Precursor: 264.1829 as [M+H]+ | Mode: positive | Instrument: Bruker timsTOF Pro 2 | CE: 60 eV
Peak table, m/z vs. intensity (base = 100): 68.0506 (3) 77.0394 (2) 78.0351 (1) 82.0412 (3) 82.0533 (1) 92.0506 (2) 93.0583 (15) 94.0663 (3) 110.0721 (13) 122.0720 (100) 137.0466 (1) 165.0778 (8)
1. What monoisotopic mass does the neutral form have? 263.1746
2. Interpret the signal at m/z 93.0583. C6H7N+
3. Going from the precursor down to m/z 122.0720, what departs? C7H14N2O
4. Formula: C13H21N5O
5. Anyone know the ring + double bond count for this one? 6
6. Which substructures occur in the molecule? urea
7. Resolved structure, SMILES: CCN(CC1CC1)C(=O)NCc1nnc2n1CCC2
8. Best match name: 3-(cyclopropylmethyl)-3-ethyl-1-({5H,6H,7H-pyrrolo[2,1-c][1,2,4]triazol-3-yl}methyl)urea
